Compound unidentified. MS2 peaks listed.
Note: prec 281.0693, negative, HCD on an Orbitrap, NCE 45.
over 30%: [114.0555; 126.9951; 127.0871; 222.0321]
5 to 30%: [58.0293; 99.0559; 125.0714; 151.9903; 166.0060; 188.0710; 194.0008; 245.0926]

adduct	[M-H]-
formula	C13H15ClN2O3
smiles	CNC(=O)C1CCCN1C(=O)c1ccc(O)c(Cl)c1
